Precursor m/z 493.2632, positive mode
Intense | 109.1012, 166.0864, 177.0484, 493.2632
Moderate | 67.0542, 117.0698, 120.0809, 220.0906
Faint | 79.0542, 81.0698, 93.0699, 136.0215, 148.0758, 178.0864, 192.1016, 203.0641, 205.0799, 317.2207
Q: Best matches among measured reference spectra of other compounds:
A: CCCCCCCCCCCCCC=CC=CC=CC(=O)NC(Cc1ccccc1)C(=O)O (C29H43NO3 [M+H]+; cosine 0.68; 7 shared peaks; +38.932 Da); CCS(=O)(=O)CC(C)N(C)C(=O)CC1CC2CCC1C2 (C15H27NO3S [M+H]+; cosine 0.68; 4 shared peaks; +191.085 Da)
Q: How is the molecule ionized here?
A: [M+H]+
Q: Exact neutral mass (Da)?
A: 492.2559
Q: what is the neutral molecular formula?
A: C28H36N4O2S
Q: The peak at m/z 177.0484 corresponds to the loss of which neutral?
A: C19H28N2O2
Q: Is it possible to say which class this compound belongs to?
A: Diazinanes / Piperazines
Q: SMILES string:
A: O=C1C2C3CCC(C3)C2C(=O)N1CC1CCCCC1CN1CCN(c2nsc3ccccc23)CC1
Q: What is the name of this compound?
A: Lurasidone
Q: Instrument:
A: Orbitrap ID-X
Q: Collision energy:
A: merged NCE 20/60
